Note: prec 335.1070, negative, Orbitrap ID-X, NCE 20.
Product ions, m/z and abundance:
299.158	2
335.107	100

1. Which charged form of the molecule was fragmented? [M-H]-
2. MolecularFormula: C16H20N2O4S
